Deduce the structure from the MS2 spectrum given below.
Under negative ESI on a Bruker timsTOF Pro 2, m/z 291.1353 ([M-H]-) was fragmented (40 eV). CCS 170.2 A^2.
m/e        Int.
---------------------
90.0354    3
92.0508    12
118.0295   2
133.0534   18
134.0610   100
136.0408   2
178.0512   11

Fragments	178.0512 C9H8NO3-; 134.0610 C8H8NO-; 133.0534 C8H7NO-; 92.0508 C6H6N-; 90.0354 C6H4N-
Formula	C15H20N2O4
Rdbe	7
Groups	ester; amide; benzene ring
Smiles	CC(=O)Nc1cccc(C(=O)OCC(=O)NC(C)(C)C)c1
Name	(tert-butylcarbamoyl)methyl 3-acetamidobenzoate
